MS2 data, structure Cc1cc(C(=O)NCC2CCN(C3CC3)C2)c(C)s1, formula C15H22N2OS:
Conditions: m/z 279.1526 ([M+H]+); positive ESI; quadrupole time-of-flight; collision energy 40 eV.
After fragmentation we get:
dominant (30-100%): 139.0221
intermediate (5-30%): 111.0271; 141.0186
minor (0-5%): 77.0390
